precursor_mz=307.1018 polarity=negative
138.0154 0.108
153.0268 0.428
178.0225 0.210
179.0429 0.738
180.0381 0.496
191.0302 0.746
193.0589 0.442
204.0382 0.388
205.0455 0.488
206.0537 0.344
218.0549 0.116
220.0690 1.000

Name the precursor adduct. [M-H]-
Candidate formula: C14H14F2N4O2
Compound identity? methyl 3-[(6,7-difluoroquinazolin-4-yl)amino]pyrrolidine-1-carboxylate
Inferred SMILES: COC(=O)N1CCC(Nc2ncnc3cc(F)c(F)cc23)C1
Which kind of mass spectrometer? Bruker timsTOF Pro 2
Energy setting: 40 eV
CCS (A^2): 169.7
